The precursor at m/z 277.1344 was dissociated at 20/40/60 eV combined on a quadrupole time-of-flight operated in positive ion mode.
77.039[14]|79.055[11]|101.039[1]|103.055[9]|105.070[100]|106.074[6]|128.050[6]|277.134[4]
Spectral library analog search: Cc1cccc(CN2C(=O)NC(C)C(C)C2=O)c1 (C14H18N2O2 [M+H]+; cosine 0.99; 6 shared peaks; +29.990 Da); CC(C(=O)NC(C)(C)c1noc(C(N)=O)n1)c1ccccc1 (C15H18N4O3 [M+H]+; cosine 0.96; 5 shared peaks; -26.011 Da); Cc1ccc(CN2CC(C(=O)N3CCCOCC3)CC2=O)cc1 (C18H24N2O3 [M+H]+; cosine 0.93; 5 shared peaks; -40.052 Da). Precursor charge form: [M+H]+. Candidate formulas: C15H17FN2O2 (-1.0 ppm), C6H19F2N6O2P (-1.4 ppm), C10H20F4N2S (-4.4 ppm), C11H13FN8 (+8.7 ppm); 21 CHNOPSFCl formulas within 10 ppm. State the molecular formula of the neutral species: C15H17FN2O2. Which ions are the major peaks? 128.050 C9H6N+, 79.055 C6H7+. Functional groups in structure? amide, secondary amine, benzene ring, furan, aryl fluoride. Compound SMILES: Cc1ccoc1C(C)NC(C(N)=O)c1ccc(F)cc1.
